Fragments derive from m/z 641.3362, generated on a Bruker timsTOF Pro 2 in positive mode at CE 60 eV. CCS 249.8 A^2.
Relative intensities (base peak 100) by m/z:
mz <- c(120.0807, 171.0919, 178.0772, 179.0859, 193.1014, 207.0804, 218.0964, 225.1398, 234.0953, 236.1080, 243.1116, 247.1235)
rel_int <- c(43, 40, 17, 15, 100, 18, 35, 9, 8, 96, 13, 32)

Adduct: [2M+H]+
Formula: C19H20N4O
Smiles: NCc1cccc(CNC(=O)C(c2ccccc2)n2cccn2)c1
